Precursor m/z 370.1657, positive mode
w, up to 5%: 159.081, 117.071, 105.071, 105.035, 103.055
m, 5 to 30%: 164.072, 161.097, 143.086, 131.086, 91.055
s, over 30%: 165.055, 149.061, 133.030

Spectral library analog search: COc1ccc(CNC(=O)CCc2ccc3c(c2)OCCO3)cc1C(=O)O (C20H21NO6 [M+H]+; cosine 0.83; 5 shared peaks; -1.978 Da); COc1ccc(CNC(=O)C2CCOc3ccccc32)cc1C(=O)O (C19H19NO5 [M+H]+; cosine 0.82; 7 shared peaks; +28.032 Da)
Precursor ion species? [M+H]+
State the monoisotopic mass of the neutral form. 369.1576
Candidate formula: C21H23NO5
Which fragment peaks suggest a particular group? 105.035 = benzoyl; 91.055 = benzyl/tropylium
What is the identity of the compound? 2-methoxy-5-{[(4-phenyloxan-4-yl)formamido]methyl}benzoic acid
Structure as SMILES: COc1ccc(CNC(=O)C2(c3ccccc3)CCOCC2)cc1C(=O)O
Instrument: Bruker timsTOF Pro 2
Energy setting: 40 eV
CCS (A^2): 184.7
